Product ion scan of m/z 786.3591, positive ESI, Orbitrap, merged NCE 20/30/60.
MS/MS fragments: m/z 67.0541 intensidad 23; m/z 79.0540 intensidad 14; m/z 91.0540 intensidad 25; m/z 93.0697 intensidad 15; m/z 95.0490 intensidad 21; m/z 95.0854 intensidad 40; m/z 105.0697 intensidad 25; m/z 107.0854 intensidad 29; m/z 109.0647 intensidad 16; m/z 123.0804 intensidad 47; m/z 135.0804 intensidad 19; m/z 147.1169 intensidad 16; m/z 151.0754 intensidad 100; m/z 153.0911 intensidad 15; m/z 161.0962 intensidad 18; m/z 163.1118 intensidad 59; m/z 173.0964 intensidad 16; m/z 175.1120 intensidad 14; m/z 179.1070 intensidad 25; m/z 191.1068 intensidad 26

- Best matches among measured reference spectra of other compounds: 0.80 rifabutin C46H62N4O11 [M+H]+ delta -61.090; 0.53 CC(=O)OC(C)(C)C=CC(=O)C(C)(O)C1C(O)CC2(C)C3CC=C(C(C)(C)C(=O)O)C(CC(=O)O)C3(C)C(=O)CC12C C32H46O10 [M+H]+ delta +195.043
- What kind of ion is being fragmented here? [M+H]+
- Predicted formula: C43H51N3O11
- Elemental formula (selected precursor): C43H52N3O11+
- To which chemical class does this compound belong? Phenylpropanoids and polyketides > Macrolactams
- Proper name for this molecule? Rifaximin
- Can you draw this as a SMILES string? COC1C=COC2(C)Oc3c(C)c(O)c4c(O)c(c5c(nc6cc(C)ccn65)c4c3C2=O)NC(=O)C(C)=CC=CC(C)C(O)C(C)C(O)C(C)C(OC(C)=O)C1C
